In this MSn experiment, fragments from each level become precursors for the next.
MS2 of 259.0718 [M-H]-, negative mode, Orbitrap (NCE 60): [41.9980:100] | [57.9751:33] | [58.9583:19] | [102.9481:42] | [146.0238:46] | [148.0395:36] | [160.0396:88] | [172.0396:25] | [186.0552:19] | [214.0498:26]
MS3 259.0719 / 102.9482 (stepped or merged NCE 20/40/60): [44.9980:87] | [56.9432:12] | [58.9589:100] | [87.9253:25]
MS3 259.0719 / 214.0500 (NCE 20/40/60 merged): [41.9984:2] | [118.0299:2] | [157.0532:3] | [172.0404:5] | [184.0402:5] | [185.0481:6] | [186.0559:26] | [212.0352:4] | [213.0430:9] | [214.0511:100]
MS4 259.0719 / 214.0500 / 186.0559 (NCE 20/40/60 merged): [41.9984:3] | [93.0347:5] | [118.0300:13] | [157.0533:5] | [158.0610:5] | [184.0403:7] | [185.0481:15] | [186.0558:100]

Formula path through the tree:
C13H11N2O4-, minus CH3NO gives C12H8NO3-, minus CO gives C11H8NO2-
1. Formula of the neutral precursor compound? C13H12N2O4
2. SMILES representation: O=C1c2cc(O)ccc2CN1C1CCC(=O)NC1=O
